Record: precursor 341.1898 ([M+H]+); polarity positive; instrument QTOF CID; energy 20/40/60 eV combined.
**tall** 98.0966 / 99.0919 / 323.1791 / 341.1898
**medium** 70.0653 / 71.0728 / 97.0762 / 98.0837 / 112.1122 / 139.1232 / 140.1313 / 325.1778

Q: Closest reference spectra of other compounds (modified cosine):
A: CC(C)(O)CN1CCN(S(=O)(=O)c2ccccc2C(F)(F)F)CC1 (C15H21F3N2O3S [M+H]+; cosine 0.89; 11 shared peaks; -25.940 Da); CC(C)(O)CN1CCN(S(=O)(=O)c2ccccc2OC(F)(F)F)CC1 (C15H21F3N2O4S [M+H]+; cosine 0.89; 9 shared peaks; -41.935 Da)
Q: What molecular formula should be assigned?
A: C17H28N2O3S
Q: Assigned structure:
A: CC(C)c1ccccc1S(=O)(=O)N1CCN(CC(C)(C)O)CC1
